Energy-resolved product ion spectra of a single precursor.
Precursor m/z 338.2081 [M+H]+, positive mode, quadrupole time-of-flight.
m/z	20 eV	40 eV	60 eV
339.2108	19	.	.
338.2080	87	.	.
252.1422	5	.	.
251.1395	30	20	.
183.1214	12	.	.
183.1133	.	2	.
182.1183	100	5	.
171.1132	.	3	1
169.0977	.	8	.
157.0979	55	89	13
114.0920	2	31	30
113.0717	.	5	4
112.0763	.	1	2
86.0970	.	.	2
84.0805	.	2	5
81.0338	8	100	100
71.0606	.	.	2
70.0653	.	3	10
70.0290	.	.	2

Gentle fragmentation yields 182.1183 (C10H16NO2+) as the main ion, while stronger fragmentation makes 81.0338 (C5H5O+) the main ion.
{"formula": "C17H27N3O4", "name": "3-[(furan-2-yl)methyl]-1-[2-(morpholin-4-yl)ethyl]-3-[(oxolan-2-yl)methyl]urea", "smiles": "O=C(NCCN1CCOCC1)N(Cc1ccco1)CC1CCCO1"}
